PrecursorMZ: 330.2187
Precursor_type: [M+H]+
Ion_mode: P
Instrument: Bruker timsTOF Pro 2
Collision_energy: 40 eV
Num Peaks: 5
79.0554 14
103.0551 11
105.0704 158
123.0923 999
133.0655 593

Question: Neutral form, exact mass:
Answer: 329.2103
Question: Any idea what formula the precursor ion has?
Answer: C19H28N3O2+
Question: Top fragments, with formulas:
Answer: 133.0655 C9H9O+, 123.0923 C7H11N2+, 105.0704 C8H9+
Question: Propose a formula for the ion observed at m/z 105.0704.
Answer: C8H9+
Question: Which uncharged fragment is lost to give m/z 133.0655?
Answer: C10H19N3O
Question: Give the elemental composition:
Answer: C19H27N3O2
Question: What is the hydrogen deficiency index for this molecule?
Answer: 8
Question: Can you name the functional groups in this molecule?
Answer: amide; methoxy; benzene ring; pyrazole
Question: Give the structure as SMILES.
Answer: COCCN(Cc1c(C)nn(C)c1C)C(=O)c1ccc(C)c(C)c1
